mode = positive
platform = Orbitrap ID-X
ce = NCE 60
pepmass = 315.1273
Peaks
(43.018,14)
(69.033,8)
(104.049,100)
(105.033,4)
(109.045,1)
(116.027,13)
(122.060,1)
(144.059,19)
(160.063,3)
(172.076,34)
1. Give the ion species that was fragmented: [M+H]+
2. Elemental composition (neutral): C16H18N4OS
3. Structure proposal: C(C)n1c(C)nnc1SCc1nc(-c2ccccc2)oc1C
